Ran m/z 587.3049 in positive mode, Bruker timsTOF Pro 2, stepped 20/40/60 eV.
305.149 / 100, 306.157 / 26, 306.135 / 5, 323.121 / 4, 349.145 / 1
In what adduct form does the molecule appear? [2M+Na]+. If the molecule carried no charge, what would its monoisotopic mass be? 282.1593. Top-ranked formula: C15H18N6. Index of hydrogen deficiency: 10.
